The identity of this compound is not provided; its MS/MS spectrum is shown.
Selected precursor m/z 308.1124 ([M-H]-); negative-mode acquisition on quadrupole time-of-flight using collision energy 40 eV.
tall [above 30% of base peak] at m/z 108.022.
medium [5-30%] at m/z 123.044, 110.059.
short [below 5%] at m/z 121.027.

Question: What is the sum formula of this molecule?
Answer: C15H19NO6
Question: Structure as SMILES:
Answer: COc1ccccc1OCCC(=O)N1CCOCC1C(=O)O
